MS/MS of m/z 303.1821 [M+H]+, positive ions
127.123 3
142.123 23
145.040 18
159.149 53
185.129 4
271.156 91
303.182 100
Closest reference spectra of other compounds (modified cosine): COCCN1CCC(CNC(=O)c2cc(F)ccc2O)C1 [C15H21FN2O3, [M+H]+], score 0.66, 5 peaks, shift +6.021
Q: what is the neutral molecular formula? C16H22N4O2
Identify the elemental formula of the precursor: C16H23N4O2+
For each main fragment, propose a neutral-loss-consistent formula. 271.156 C15H19N4O+; 159.149 C8H19N2O+; 142.123 C8H16NO+
IHD? 8
Which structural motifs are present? amide, methoxy, secondary amine, pyridine, piperidine
Structure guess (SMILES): N(CC1(COC)CCNCC1)C(=O)c1c[nH]c2ncccc12
Which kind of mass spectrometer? Orbitrap ID-X
Which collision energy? NCE 20%
